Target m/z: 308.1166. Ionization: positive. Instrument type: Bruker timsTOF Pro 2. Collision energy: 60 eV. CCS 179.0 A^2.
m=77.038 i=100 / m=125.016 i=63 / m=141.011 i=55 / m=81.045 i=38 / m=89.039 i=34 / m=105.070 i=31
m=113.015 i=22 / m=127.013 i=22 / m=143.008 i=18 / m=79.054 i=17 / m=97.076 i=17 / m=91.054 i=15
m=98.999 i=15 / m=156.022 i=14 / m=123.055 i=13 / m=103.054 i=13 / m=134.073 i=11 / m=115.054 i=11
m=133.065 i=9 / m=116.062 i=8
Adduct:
[M+H]+
Molecular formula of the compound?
C15H18ClN3O2
Main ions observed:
141.011 C7H6ClO+; 125.016 C7H6Cl+; 113.015 C6H6Cl+; 105.070 C8H9+; 97.076 C5H9N2+; 89.039 C7H5+; 81.045 C4H5N2+; 77.038 C6H5+
Resolved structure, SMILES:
CCOc1cc(Cl)ccc1CNC(=O)c1cc(C)nn1C
